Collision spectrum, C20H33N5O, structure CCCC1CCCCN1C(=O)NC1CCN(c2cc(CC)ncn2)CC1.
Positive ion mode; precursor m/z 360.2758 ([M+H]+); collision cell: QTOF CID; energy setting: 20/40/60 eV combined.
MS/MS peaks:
Small peaks (below 5%)	154.123 [C9H16NO+], 218.117 [C11H14N4O+]
Mid-size peaks (5-30%)	190.135 [C11H16N3+], 136.088 [C7H10N3+]
Big peaks (above 30% of base peak)	233.141 [C12H17N4O+], 360.278 [C20H34N5O+]
CCS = 198.7
